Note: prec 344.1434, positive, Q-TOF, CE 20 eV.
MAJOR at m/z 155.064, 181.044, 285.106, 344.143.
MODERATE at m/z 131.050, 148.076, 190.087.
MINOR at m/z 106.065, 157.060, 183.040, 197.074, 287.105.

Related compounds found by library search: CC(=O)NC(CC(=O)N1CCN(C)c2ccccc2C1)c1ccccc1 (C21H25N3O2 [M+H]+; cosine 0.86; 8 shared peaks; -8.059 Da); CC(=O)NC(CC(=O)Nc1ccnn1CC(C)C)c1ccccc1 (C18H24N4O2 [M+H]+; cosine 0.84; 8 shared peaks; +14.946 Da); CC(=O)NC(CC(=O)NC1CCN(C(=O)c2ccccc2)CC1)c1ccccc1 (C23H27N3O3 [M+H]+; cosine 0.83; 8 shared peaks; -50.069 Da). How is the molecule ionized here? [M+H]+. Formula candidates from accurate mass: C13H24F2NO5P (+0.3 ppm), C18H21N3O2S (+2.0 ppm), C16H23FNO4P (+3.6 ppm), C15H25ClF3NS (+3.8 ppm); 60 CHNOPSFCl formulas within 10 ppm. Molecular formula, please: C18H21N3O2S. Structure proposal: CC(=O)NC(CC(=O)Nc1nc2c(s1)CCCC2)c1ccccc1. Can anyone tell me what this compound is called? 3-acetamido-3-phenyl-N-(4,5,6,7-tetrahydro-1,3-benzothiazol-2-yl)propanamide.
